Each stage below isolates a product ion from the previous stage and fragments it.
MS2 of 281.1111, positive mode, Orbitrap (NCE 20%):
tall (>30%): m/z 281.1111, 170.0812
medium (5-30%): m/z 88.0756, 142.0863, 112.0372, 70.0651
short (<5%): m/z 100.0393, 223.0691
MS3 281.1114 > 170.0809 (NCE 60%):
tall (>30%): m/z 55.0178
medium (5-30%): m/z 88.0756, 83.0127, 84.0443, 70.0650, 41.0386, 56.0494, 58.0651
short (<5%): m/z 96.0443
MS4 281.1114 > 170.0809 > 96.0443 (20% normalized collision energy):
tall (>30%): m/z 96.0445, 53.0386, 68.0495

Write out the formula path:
C11H16F3N2O3+ -(C3H4F3N)-> C8H12NO3+ -(C3H6O2)-> C5H6NO+
Question: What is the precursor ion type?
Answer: [M+H]+
Question: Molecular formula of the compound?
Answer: C11H15F3N2O3
Question: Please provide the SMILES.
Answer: O=C1CC(C(=O)N2CC(CO)C2)CN1CC(F)(F)F
